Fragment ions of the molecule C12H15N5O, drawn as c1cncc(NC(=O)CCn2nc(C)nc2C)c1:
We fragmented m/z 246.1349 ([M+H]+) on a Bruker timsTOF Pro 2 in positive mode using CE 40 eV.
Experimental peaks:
68.051=4, 78.034=79 C5H4N+, 93.045=8 C5H5N2+, 94.066=4, 95.061=100 C5H7N2+, 96.045=27, 98.072=72 C4H8N3+, 107.062=7 C6H7N2+, 121.040=78 C6H5N2O+, 121.077=12 C7H9N2+, 131.062=5 C8H7N2+, 134.048=3, 149.072=63 C8H9N2O+
Collision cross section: 159.3
